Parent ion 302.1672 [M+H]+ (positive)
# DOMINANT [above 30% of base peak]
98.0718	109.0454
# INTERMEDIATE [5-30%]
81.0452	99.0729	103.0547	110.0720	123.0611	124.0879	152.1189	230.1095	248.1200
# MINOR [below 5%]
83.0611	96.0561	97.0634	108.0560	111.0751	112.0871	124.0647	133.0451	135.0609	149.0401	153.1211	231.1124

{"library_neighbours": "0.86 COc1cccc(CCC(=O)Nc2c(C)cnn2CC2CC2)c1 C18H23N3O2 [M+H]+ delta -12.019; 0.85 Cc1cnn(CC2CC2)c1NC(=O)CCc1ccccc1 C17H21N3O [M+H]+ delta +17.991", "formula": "C17H20FN3O", "fragments": "248.1200 C13H15FN3O+, 230.1095 C13H13FN3+, 123.0611 C8H8F+, 109.0454 C7H6F+, 98.0718 C4H8N3+", "groups": "amide, benzene ring, pyrazole, aryl fluoride", "smiles": "Cc1cnn(CC2CC2)c1NC(=O)CCc1ccc(F)cc1", "name": "N-[1-(cyclopropylmethyl)-4-methyl-1H-pyrazol-5-yl]-3-(4-fluorophenyl)propanamide", "instrument": "Bruker timsTOF Pro 2", "collision_energy": "40 eV", "ccs": "169.6"}
